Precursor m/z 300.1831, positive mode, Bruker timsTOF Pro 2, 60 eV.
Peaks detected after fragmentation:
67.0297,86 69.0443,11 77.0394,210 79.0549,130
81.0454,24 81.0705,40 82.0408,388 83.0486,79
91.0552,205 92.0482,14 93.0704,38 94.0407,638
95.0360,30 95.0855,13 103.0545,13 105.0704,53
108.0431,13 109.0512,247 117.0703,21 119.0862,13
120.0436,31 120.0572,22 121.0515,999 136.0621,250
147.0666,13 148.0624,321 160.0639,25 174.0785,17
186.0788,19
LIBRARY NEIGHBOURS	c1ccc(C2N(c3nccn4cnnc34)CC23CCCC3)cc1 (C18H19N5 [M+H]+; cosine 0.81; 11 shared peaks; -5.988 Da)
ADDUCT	[M+H]+
NEUTRAL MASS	299.1746
FORMULA	C16H21N5O
FRAGMENTS	148.0624 C6H6N5+, 136.0621 C5H6N5+, 121.0515 C5H5N4+
SMILES	c1cn2cnnc2c(N2CC3(CCC3)C2C2CCOCC2)n1
NAME	1-(oxan-4-yl)-2-{[1,2,4]triazolo[4,3-a]pyrazin-8-yl}-2-azaspiro[3.3]heptane
